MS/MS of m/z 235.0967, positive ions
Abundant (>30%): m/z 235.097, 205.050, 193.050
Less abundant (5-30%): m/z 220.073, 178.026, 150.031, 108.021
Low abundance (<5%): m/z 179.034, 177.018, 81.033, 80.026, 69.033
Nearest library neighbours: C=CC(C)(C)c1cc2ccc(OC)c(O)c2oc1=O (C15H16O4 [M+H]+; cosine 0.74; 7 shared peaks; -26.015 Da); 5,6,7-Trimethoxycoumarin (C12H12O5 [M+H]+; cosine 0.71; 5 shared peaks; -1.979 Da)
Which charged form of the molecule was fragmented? [M+H]+
Formula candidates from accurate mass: C13H14O4 (+0.9 ppm), C6H14N6O2S (-2.0 ppm), C10H15FO5 (-4.0 ppm); 6 CHNOPSFCl formulas within 5 ppm
What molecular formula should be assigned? C13H14O4
Q: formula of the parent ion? C13H15O4+
What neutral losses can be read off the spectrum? CH3 (a methyl radical) to 220.073
Q: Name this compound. Antibiotic LL-D253gamma
Molecular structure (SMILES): COc1cc2c(c3c1C(=O)CC(C)O3)CCO2
Which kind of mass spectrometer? Orbitrap ID-X, MSn scans merged into one pseudo-MS2
Energy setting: stepped or merged NCE 20/40/45/60
